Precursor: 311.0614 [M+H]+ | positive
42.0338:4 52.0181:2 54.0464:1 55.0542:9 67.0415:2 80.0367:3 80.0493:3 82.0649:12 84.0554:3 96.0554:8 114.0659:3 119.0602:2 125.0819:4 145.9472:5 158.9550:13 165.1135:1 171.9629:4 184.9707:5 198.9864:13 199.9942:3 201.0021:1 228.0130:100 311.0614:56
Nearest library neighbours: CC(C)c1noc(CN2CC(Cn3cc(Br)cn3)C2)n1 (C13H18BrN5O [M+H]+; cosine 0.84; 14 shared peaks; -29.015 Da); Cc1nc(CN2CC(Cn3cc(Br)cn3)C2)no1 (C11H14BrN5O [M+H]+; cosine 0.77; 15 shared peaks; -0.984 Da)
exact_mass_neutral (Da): 310.0542
Formula: C11H15BrN6
Key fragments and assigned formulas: 228.0130 C8H11BrN3+, 198.9864 C7H8BrN2+, 158.9550 C4H4BrN2+
Give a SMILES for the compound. Cn1ncnc1CN1CC(Cn2cc(Br)cn2)C1
Which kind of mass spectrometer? Orbitrap ID-X, MSn scans merged into one pseudo-MS2
Which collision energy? stepped or merged NCE 20/30/40/60
